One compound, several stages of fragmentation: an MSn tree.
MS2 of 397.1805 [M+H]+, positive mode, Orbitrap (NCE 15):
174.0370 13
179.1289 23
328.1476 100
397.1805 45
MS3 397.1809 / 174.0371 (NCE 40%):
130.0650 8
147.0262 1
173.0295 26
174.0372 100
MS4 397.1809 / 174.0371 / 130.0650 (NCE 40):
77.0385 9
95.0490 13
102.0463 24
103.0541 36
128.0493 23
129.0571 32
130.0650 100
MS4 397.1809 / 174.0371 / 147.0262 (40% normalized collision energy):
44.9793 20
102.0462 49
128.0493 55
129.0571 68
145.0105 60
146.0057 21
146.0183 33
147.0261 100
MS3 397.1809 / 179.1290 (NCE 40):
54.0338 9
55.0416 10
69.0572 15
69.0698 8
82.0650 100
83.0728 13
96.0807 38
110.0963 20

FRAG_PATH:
C20H25N6OS+, minus C10H17N5O gives C10H8NS+, minus CS gives C9H8N+
C20H25N6OS+, minus C10H17N5O gives C10H8NS+, minus CHN gives C9H7S+
C20H25N6OS+, minus C11H10N2OS gives C9H15N4+
Formula: C20H24N6OS
Smiles: c1csc(C(NC(=O)CN2CCC(Cn3ccnn3)CC2)c2ccccc2)n1
